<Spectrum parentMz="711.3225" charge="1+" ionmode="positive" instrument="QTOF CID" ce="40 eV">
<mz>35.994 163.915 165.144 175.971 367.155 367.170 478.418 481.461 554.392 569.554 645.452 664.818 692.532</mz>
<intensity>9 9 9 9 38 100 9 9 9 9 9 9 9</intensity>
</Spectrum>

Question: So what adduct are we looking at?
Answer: [2M+Na]+
Question: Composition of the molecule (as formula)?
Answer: C18H24N4OS
Question: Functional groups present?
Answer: amide; thiophene
Question: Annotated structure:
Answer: O=C(NCCc1nnc2n1CCC2)c1cc2c(s1)CCCCCC2
